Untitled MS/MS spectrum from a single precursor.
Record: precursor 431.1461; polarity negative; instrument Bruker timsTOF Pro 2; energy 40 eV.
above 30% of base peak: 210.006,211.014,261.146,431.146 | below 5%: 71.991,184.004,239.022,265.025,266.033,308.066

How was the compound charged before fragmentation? [M-H]-
Candidate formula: C20H22F2N6OS
Structural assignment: CC(C(=O)Nc1nc(-c2ccc(F)c(F)c2)cs1)N1CCN(c2nccn2C)CC1
